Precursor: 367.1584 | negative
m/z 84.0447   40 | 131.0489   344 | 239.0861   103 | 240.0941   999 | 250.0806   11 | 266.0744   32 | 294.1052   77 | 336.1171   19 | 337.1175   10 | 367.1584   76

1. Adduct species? [M-H]-
2. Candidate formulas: C15H24F4N4S (-0.3 ppm), C20H21FN4O2 (+2.2 ppm), C19H26ClFN2O2 (-2.7 ppm), C23H20N4O (+5.3 ppm), C17H22F6N2 (-8.3 ppm); 71 CHNOPSFCl formulas within 10 ppm
3. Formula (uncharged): C20H21FN4O2
4. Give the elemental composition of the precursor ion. C20H20FN4O2-
5. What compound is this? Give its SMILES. CNC(=O)CCCC(=O)Nc1ccc2[nH]c(Cc3ccc(F)cc3)nc2c1
6. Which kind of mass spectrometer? Bruker timsTOF Pro 2
7. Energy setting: 40 eV
8. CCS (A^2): 197.8
